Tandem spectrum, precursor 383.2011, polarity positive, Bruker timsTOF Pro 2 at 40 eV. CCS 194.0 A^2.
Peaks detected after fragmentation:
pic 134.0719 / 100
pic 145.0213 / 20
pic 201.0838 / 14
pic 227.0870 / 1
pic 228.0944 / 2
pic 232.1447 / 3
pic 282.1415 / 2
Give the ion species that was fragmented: [M+H]+. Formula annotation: C17H24F2N6O2. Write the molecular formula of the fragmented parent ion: C17H25F2N6O2+. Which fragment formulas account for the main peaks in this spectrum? 232.1447 C13H18N3O+, 201.0838 C9H11F2N2O+, 145.0213 C5H3F2N2O+. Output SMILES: COCc1nc2n(n1)CC(NC(=O)c1cnn(CC(C)C)c1C(F)F)CC2.
